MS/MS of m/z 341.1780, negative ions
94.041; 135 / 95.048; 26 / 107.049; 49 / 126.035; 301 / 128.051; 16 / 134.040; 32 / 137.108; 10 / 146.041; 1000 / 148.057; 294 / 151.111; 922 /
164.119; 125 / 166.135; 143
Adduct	[M-H]-
Formula	C19H23FN4O
Rdbe	10
Smiles	CC(C)CCc1cc(NC(=O)Cc2c[nH]c3cc(F)ccc23)n(C)n1
Name	2-(6-fluoro-1H-indol-3-yl)-N-[1-methyl-3-(3-methylbutyl)-1H-pyrazol-5-yl]acetamide
Instrument	Bruker timsTOF Pro 2
Collision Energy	60 eV
Ccs	202.6
